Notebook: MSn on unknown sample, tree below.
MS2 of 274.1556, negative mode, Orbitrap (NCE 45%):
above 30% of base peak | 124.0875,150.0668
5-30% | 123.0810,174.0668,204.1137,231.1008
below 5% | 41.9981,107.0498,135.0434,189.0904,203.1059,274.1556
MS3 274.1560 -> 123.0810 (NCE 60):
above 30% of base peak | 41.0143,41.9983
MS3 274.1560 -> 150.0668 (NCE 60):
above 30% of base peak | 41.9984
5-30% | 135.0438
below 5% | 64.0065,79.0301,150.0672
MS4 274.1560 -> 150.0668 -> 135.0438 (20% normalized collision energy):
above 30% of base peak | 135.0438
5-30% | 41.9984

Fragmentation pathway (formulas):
C15H20N3O2- -(C7H9N3O)-> C8H11O-
C15H20N3O2- -(C8H12O)-> C7H8N3O- -(CH3)-> C6H5N3O-
Q: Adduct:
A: [M-H]-
Q: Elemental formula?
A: C15H21N3O2
Q: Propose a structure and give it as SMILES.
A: C(C)(C)c1cc(C(=O)Nc2n[nH]c(CC)c2C)c(C)o1
